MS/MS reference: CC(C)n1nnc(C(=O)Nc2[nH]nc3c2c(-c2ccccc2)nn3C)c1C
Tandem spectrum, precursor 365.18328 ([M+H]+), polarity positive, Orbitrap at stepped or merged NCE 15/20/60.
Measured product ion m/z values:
abundant (above 30% of base peak): 169.10839 170.07104 197.08215 | less abundant (5-30%): 42.03371 84.08047 170.09230 365.18284 | low abundance (below 5%): 54.03363
